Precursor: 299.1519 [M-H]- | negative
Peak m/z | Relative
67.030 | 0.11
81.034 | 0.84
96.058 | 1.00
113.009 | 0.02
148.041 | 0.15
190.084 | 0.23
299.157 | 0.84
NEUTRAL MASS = 300.1586
FORMULA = C16H20N4O2
FRAGMENTS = 148.041 C8H6NO2-, 96.058 C4H6N3-, 67.030 C3H3N2-
GROUPS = amide; benzene ring
SMILES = Cn1cnnc1CCNC(=O)c1ccc(OCC2CC2)cc1
INSTRUMENT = Bruker timsTOF Pro 2
COLLISION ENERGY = 20/40/60 eV combined
CCS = 184.0
